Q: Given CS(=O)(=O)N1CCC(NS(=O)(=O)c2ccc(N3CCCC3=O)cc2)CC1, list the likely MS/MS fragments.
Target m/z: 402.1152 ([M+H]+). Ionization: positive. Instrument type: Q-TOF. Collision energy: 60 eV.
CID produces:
- +++, 30-100%: 160.076
- ++, 5-30%: 84.081,91.054,104.050,105.070,106.067,115.055,117.058,118.028,132.045,132.081,176.071
- +, 0-5%: 77.039,83.073,108.013,117.070,130.066,131.073,133.065,148.076
CCS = 182.8
